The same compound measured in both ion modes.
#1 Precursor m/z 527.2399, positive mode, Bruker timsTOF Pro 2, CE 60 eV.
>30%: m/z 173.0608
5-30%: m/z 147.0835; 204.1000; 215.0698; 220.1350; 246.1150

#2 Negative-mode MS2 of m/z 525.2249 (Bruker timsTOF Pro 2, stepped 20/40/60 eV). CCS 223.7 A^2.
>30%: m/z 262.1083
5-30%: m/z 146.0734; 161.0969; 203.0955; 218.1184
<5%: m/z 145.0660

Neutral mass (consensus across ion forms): 263.1163 from 527.2399 as [2M+H]+, 263.1161 from 525.2249 as [2M-H]-
Which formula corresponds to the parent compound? C14H17NO4. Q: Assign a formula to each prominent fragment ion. from the [2M-H]- precursor, 262.1083 C14H16NO4-, 218.1184 C13H16NO2-, 203.0955 C12H13NO2-, 161.0969 C11H13O-, 146.0734 C10H10O-. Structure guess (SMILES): COc1ccc(C2C(C(=O)O)CCC(=O)N2C)cc1.
